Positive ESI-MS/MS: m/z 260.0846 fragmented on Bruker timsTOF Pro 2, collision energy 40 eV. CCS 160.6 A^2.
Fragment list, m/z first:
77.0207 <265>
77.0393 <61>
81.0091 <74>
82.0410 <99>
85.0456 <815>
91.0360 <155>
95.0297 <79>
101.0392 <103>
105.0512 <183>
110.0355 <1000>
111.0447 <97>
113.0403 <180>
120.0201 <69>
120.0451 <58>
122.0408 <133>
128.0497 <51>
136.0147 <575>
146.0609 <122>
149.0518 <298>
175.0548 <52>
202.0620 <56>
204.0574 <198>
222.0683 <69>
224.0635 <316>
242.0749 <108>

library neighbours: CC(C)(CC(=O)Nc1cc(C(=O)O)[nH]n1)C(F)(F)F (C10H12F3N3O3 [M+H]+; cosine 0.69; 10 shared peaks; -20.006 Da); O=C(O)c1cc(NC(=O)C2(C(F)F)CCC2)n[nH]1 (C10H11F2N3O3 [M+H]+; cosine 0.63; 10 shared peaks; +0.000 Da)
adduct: [M+H]+
formula: C10H11F2N3O3
fragments: 242.0749 C10H10F2N3O2+; 224.0635 C10H8F2N3O+; 113.0403 C6H6FO+; 105.0512 C5H7F2+; 101.0392 C5H6FO+; 91.0360 C4H5F2+; 85.0456 C5H6F+; 77.0207 C3H3F2+
neutral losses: H2O (water) to 242.0749; H4O2 (two waters) to 224.0635
rdbe: 6
groups: carboxylic acid, amide, pyrazole
smiles: O=C(CC1CC(F)(F)C1)Nc1cc(C(=O)O)[nH]n1
